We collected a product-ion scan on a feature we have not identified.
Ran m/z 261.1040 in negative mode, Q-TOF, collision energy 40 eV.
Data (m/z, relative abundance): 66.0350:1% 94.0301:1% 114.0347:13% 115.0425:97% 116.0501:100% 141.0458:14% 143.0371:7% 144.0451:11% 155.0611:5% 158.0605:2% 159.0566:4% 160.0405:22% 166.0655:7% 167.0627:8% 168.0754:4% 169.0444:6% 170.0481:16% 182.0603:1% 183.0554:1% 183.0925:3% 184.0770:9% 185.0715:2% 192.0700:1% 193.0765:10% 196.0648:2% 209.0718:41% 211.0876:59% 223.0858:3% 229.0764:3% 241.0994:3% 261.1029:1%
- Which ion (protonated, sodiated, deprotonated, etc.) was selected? [M-H]-
- Annotate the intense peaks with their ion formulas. 211.0876 C13H11N2O-, 209.0718 C13H9N2O-, 170.0481 C10H6N2O-, 116.0501 C8H6N-, 115.0425 C8H5N-
- Neutral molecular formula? C14H15FN2O2
- Substructure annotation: amide, alcohol, benzene ring, indole, pyrrolidine
- Which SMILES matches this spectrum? C1(CO)CC(F)CN1C(=O)c1ccc2cc[nH]c2c1
